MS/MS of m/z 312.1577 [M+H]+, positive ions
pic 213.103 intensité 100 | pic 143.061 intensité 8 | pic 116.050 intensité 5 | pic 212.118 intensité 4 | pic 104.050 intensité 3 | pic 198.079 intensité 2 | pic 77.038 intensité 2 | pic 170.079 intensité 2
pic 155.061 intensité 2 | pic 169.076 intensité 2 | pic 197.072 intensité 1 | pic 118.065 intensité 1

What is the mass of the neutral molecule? 311.1495
Which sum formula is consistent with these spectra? C15H17N7O
Which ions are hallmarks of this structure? 77.038 = phenyl
Output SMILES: c1(C(C)C)cc(C(=O)NCc2nnn[nH]2)nn1-c1ccccc1
What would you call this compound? 1-phenyl-5-(propan-2-yl)-N-[(1H-1,2,3,4-tetrazol-5-yl)methyl]-1H-pyrazole-3-carboxamide
Which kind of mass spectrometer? Bruker timsTOF Pro 2
Collision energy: 40 eV
Collision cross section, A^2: 180.8
